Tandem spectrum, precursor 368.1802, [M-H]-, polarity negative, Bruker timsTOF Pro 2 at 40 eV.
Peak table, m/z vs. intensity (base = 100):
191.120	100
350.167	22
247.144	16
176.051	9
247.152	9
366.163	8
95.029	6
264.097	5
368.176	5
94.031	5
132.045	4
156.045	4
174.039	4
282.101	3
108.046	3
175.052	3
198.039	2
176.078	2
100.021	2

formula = C21H24FN3O2
smiles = CC1CN(c2ccc(C(=O)NC3(c4cccc(F)c4)CC3)cn2)CC(C)O1
